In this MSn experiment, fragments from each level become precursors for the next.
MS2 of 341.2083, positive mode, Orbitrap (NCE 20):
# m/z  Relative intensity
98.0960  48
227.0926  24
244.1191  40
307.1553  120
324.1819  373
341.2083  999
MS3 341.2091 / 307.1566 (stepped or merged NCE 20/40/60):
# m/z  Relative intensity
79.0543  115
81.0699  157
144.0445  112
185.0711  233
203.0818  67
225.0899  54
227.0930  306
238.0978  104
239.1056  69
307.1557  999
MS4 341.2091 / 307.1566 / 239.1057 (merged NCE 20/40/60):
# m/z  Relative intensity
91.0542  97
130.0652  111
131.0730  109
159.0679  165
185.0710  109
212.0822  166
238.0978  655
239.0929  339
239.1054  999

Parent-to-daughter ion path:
C18H25N6O+, minus H6N2 gives C18H19N4O+, minus C4H6N gives C14H13N3O+
{"adduct": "[M+H]+", "formula": "C18H24N6O", "smiles": "Cc1cccc(Nc2nc(NC3CCCCC3N)ncc2C(N)=O)c1"}
